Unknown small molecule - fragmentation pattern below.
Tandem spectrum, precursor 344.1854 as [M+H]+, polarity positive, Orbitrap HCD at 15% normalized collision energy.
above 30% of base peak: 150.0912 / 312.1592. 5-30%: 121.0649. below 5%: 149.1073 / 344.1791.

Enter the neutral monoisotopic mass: 343.1784
PRECURSOR_FORMULA: C20H26NO4+
Interpreted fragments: 312.1592 C19H22NO3+, 150.0912 C9H12NO+, 121.0649 C8H9O+
What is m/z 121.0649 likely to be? C8H9O+
What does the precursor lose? CH4O (methanol) to 312.1592
Identify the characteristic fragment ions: 121.0649 = methoxybenzyl
Top-ranked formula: C20H25NO4
Calc. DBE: 9
List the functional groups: amide, methoxy, benzene ring
Structure, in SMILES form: COc1ccc(CCC(=O)NCC(OC)c2cccc(OC)c2)cc1
